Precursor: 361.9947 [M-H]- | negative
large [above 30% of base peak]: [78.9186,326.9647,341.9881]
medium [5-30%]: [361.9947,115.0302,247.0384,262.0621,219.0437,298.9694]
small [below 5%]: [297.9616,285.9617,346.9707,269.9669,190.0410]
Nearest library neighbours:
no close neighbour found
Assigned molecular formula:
C15H11BrFN3O2
Which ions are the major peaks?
341.9881 C15H9BrN3O2-, 326.9647 C14H6BrN3O2-, 247.0384 C14H5N3O2-, 115.0302 C7H3N2-, 78.9186 Br-
Mass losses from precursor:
FH (hydrogen fluoride) to 341.9881
Structure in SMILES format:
COc1cc2c(Nc3ccc(Br)cc3F)ncnc2cc1O
Instrument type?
Orbitrap ID-X, MSn scans merged into one pseudo-MS2
Which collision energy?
NCE 20/30/40/60 merged
